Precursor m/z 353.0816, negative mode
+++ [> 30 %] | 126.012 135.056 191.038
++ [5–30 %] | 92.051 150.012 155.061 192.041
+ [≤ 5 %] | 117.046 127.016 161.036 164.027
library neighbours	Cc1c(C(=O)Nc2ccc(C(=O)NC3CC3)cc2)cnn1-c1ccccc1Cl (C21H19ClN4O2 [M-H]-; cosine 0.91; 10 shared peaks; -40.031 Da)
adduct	[M-H]-
neutral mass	354.0884
candidate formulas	C18H15ClN4O2 (+1.5 ppm), C9H16F5N4O3P (+2.4 ppm), C8H21ClFN4O6P (+4.9 ppm), C15H19ClN4O2S (-8.0 ppm), C12H14N6O7 (-9.9 ppm); 126 CHNOPSFCl formulas within 10 ppm
formula	C18H15ClN4O2
fragments	191.038 C10H8ClN2-, 155.061 C10H7N2-, 135.056 C7H7N2O-, 117.046 C7H5N2-, 92.051 C6H6N-
groups	amide, benzene ring, pyrazole, aryl chloride
smiles	Cc1c(C(=O)Nc2ccc(C(N)=O)cc2)cnn1-c1cccc(Cl)c1
instrument	Bruker timsTOF Pro 2
collision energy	40 eV
ccs	191.5
